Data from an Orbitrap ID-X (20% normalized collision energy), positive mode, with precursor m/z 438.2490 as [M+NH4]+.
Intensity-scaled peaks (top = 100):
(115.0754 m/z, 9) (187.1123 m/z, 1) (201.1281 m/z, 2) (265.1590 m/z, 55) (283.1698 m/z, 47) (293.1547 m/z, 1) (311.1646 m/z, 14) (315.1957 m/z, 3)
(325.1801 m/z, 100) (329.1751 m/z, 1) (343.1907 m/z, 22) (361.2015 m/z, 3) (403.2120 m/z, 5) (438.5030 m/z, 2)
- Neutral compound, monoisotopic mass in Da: 420.2148
- Molecular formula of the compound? C23H32O7
- What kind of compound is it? Diterpenoids
- Annotated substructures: ester, phenol, alcohol, methoxy, benzene ring
- Common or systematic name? Methyl 6-(acetyloxy)-1,7,11-trihydroxyabieta-8(14),9(11),12-trien-18-oate
- Suggested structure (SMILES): COC(=O)C1(C)CCC(O)C2(C)c3c(O)cc(C(C)C)cc3C(O)C(OC(C)=O)C12
